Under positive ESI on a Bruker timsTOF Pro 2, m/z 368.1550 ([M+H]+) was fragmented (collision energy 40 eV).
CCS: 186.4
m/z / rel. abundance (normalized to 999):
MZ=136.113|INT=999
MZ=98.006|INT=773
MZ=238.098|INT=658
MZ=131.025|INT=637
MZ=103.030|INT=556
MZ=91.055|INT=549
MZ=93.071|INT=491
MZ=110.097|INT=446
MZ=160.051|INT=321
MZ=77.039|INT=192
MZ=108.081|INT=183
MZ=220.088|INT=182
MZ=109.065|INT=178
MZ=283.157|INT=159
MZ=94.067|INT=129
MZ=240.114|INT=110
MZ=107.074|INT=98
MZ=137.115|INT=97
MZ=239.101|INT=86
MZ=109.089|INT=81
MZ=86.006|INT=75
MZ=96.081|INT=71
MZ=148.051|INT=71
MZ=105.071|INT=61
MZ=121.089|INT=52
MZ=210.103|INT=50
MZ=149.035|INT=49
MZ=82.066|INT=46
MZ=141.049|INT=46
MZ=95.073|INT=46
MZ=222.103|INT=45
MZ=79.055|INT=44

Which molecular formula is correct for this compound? C19H21N5OS
What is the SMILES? CN(Cc1nccs1)C1CC12CCN(C(=O)c1ccc(C#N)cn1)CC2
Chemical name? 6-(1-{methyl[(1,3-thiazol-2-yl)methyl]amino}-6-azaspiro[2.5]octane-6-carbonyl)pyridine-3-carbonitrile
